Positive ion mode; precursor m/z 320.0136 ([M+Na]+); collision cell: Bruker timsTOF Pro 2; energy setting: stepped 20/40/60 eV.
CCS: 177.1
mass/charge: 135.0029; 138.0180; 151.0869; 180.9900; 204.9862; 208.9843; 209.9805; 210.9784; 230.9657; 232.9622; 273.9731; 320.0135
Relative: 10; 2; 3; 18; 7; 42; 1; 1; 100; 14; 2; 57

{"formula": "C11H11N3O3S2", "name": "ethyl N-(2-{thieno[3,2-d]pyrimidin-4-ylsulfanyl}acetyl)carbamate", "smiles": "CCOC(=O)NC(=O)CSc1ncnc2ccsc12"}
